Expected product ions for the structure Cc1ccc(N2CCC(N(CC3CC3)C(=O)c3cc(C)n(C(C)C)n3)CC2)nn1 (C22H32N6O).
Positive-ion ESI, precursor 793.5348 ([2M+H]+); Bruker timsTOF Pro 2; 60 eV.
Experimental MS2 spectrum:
msms <- data.frame(mz = c(122.071, 148.086, 151.088, 176.119, 343.222, 397.273),
  intensity = c(12, 2, 3, 100, 18, 57),
  label = c("C6H8N3+", "C8H10N3+", "C8H11N2O+", "C10H14N3+", "C18H27N6O+", "C22H33N6O+"))
